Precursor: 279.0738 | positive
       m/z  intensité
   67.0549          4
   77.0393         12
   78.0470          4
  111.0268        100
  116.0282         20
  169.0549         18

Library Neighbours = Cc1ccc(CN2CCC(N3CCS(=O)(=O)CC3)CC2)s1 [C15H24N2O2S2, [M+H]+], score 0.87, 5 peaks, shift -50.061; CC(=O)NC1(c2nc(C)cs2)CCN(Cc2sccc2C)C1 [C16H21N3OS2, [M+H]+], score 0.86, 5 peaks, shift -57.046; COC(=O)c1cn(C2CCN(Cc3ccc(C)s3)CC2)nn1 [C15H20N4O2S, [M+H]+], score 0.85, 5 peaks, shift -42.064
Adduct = [M+H]+
Candidate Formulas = C10H15ClN2O5 (-1.5 ppm), C12H14N4S2 (+1.9 ppm), C11H10F4N2O2 (-4.7 ppm), C11H10N4O5 (+5.0 ppm), C9H18ClF2O3P (+5.4 ppm); 44 CHNOPSFCl formulas within 10 ppm
Formula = C12H14N4S2
Fragments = 169.0549 C6H9N4S+, 116.0282 C3H6N3S+, 111.0268 C6H7S+
Name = 3-({5-methyl-4-[2-(thiophen-2-yl)ethyl]-4H-1,2,4-triazol-3-yl}sulfanyl)propanenitrile
Smiles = Cc1nnc(SCCC#N)n1CCc1cccs1
Instrument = Bruker timsTOF Pro 2
Collision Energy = stepped 20/40/60 eV
Ccs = 155.9
